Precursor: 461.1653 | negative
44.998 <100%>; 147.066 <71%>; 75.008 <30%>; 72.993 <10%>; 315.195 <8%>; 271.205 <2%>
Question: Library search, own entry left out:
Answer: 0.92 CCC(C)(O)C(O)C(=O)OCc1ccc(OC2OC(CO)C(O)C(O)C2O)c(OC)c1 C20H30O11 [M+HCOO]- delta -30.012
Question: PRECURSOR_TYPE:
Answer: [M+HCOO]-
Question: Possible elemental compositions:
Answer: C22H26FN2O3P (+1.4 ppm), C19H28O10 (-2.8 ppm), C21H30F2O2S2 (+3.8 ppm); 76 CHNOPSFCl formulas within 5 ppm
Question: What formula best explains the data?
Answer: C19H28O10
Question: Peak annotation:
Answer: 147.066 C6H11O4-; 75.008 C2H3O3-; 72.993 C2HO3-; 44.998 CHO2-
Question: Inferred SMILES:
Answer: OC(C(=O)OCc1ccc(OC2OC(CO)C(O)C(O)C2O)cc1)C(C)(O)CC
Question: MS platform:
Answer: Orbitrap ID-X
Question: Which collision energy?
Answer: 60% (normalized)
